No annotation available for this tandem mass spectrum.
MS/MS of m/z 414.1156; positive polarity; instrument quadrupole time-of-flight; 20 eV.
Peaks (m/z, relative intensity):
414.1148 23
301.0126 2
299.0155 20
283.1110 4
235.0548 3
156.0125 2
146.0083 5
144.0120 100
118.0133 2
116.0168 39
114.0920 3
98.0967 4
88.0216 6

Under [M+H]+, neutral M equals 414.1156 - 1.0073 = 413.1083 Da.
Tolerance 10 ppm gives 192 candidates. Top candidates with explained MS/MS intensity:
C17H23N3O5S2 +1.0 ppm, 99%
C19H20N5O2PS +1.9 ppm, 98%
C16H25ClFNO6S +2.0 ppm, 99%
Result: C17H23N3O5S2 (+1.0 ppm, RDBE 8). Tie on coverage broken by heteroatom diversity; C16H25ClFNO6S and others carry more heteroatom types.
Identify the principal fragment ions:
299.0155 C11H11N2O4S2+, loss of C6H13NO
283.1110 C13H19N2O3S+, loss of C4H5NO2S
235.0548 C11H11N2O2S+, loss of C6H13NO3S
144.0120 C5H6NO2S+, loss of C12H18N2O3S
116.0168 C4H6NOS+, loss of C13H18N2O4S
98.0967 C6H12N+, loss of C11H12N2O5S2
88.0216 C3H6NS+, loss of C14H18N2O5S
Interpreted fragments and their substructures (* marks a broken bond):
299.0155 *S(=O)(=O)c1ccc(NC(=O)CN2CSCC2=O)cc1
235.0548 *c1ccc(NC(=O)CN2CSCC2=O)cc1
144.0120 *C(=O)CN1CSCC1=O
116.0168 *CN1CSCC1=O
Assigned: N-{4-[(2,6-dimethylmorpholin-4-yl)sulfonyl]phenyl}-2-(4-oxo-1,3-thiazolidin-3-yl)acetamide / C17H23N3O5S2 / CC1CN(S(=O)(=O)c2ccc(NC(=O)CN3CSCC3=O)cc2)CC(C)O1
